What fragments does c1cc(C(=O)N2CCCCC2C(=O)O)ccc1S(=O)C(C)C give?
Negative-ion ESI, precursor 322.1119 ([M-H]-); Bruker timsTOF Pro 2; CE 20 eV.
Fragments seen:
125.0065,11
167.0530,4
207.0729,3
208.0801,6
218.0660,2
234.0602,23
235.0673,20
279.0566,8
280.0649,100
322.1125,13
Ion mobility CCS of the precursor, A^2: 182.5
